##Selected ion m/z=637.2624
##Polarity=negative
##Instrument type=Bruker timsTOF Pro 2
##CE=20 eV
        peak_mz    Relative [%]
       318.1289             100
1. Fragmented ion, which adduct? [2M-H]-
2. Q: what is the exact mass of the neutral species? 319.1354
3. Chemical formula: C16H21N3O2S
